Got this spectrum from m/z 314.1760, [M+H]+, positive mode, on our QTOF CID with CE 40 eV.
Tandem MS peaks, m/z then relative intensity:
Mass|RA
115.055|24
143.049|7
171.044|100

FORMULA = C19H23NO3
GROUPS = amide; phenol; benzene ring
NAME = 3-hydroxy-N-[2-(2-methyloxan-4-yl)ethyl]naphthalene-2-carboxamide
SMILES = CC1CC(CCNC(=O)c2cc3ccccc3cc2O)CCO1
